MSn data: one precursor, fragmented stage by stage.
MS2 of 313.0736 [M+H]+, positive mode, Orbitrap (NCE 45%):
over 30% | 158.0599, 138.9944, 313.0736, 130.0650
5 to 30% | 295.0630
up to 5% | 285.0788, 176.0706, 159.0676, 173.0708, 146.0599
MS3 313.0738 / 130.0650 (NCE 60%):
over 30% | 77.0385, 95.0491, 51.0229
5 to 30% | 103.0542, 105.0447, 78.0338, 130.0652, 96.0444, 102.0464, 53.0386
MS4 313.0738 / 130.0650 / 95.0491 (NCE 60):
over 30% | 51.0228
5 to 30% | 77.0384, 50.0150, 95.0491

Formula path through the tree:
C17H14ClN2O2+, minus C8H6ClNO2 gives C9H8N+
Elemental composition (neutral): C17H13ClN2O2. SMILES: O=C(NCc1ccc(-c2ccco2)nc1)c1ccccc1Cl.
